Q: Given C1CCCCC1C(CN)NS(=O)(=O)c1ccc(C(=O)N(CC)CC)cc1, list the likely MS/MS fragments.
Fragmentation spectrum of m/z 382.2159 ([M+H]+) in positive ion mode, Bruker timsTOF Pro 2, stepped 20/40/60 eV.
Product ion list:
126.1286 20
148.1130 11
184.0074 13
240.0699 13
257.0961 22
269.0959 20
365.1901 22
382.2156 100
Ion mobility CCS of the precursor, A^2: 202.8
